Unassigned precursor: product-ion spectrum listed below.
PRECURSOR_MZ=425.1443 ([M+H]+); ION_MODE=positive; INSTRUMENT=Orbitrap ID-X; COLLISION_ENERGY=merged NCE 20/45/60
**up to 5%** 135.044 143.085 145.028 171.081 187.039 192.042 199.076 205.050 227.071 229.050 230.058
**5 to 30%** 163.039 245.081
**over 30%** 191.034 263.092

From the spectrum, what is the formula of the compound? C20H24O10. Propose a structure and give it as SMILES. CC(C)(O)C1Cc2cc3ccc(=O)oc3c(OC3OC(CO)C(O)C(O)C3O)c2O1. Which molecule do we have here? Rutarin.
